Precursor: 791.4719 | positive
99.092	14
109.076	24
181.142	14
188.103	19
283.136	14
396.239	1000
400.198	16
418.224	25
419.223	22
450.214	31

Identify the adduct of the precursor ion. [2M+H]+. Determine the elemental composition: C22H29N5O2. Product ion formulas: 396.239 C22H30N5O2+. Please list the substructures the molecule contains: amide; benzene ring; pyrrolidine. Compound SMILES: O=C(NCCc1nnc2n1CCCCC2)C1CCCN1C(=O)Cc1ccccc1. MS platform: Bruker timsTOF Pro 2. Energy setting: stepped 20/40/60 eV. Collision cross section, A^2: 262.7.
